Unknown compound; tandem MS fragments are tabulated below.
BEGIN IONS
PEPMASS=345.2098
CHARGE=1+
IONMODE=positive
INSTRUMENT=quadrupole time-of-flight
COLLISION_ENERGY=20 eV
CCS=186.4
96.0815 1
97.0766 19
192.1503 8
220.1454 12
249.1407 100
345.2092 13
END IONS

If [M+H]+ is correct, the neutral compound is 345.2098 - 1.0073 = 344.2025 Da.
Against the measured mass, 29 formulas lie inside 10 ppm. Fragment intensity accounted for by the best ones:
C16H26F2N4O2 +0.4 ppm, 100%
C11H24N10O3 -2.2 ppm, 100%
C19H25FN4O +3.7 ppm, 100%
C12H22F2N10 +8.2 ppm, 100%
C19H25FN4O and C11H24N10O3 tie on the fragments. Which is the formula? C19H25FN4O (+3.7 ppm, RDBE 9).
Main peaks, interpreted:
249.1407 C14H18FN2O+, loss of C5H8N2
220.1454 C12H18N3O+, loss of C7H8FN
97.0766 C5H9N2+, loss of C14H17FN2O
Putative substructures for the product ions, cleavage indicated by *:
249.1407 *C1CCCCN1CC(=O)NCc1ccc(F)cc1
220.1454 *C(=O)CN1CCCCC1c1nccn1CC
97.0766 *c1nccn1CC
Record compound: 2-[2-(1-ethyl-1H-imidazol-2-yl)piperidin-1-yl]-N-[(4-fluorophenyl)methyl]acetamide [C19H25FN4O] CCn1ccnc1C1CCCCN1CC(=O)NCc1ccc(F)cc1
